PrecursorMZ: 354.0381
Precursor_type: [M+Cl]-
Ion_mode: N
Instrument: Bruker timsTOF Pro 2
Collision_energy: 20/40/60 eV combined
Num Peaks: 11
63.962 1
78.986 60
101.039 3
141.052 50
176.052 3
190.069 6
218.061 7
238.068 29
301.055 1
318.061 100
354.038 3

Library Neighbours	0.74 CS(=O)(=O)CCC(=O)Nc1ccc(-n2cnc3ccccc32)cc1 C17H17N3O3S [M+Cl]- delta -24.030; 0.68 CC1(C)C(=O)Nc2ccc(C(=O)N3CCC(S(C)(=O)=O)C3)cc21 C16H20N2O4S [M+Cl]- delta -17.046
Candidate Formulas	C13H15F2NO4S (-0.9 ppm), C11H18ClN5S2 (-1.6 ppm), C19H13NO2S (+6.3 ppm), C9H15F2NO9 (-8.7 ppm); 67 CHNOPSFCl formulas within 10 ppm
Formula	C13H15F2NO4S
Precursor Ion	C13H15ClF2NO4S-
Neutral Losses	ClH (hydrogen chloride) to 318.061
Groups	amide; sulfone; alcohol; benzene ring; aryl fluoride
Smiles	Cc1cc(F)c(CC(=O)NC2CS(=O)(=O)CC2O)cc1F
